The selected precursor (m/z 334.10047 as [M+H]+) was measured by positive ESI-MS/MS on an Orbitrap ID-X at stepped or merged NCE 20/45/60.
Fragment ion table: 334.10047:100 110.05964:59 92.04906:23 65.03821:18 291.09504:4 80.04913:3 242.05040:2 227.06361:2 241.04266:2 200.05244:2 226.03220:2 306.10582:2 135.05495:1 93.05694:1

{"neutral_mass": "333.0936", "precursor_ion": "C19H16N3OS+", "fragments": "92.04906 C6H6N+", "formula": "C19H15N3OS", "rdbe": "14", "class": "Organoheterocyclic compounds > Thienopyrimidines", "groups": "benzene ring; pyridine; thiophene; pyrimidine", "smiles": "Cc1ccc(-c2csc3c(=O)n(Cc4ccccn4)cnc23)cc1", "name": "7-(4-METHYLPHENYL)-3-[(PYRIDIN-2-YL)METHYL]-3H,4H-THIENO[3,2-D]PYRIMIDIN-4-ONE"}
